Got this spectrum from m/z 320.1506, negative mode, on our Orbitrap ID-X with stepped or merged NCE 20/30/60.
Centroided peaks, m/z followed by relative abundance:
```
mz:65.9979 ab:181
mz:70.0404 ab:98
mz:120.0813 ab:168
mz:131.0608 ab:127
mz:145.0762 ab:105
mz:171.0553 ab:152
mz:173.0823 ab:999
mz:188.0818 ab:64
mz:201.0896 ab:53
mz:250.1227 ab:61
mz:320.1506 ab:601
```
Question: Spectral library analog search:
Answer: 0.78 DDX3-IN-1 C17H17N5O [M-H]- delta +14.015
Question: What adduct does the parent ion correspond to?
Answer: [M-H]-
Question: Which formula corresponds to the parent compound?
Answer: C18H19N5O
Question: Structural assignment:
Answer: Cc1ccc(NC(=O)c2nnn(Cc3ccccc3)c2N)cc1C
